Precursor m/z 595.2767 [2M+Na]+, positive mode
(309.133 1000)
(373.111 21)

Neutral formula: C15H18N4O2. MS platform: Bruker timsTOF Pro 2. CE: 20 eV. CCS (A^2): 243.6.
